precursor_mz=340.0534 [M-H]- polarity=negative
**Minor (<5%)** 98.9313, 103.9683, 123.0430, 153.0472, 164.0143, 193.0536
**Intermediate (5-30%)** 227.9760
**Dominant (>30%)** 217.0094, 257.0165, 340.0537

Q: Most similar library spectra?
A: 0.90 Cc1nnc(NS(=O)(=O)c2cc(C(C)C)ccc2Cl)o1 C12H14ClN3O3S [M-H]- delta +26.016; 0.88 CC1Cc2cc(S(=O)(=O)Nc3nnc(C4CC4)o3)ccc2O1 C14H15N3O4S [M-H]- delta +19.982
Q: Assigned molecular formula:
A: C14H16ClN3O3S
Q: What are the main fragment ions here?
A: 217.0094 C9H10ClO2S-
Q: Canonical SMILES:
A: Clc1ccc(CCC)cc1S(=O)(=O)Nc1nnc(C2CC2)o1
Q: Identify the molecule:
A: 2-chloro-N-(5-cyclopropyl-1,3,4-oxadiazol-2-yl)-5-propylbenzene-1-sulfonamide
Q: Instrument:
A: Bruker timsTOF Pro 2
Q: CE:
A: stepped 20/40/60 eV
Q: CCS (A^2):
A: 178.7
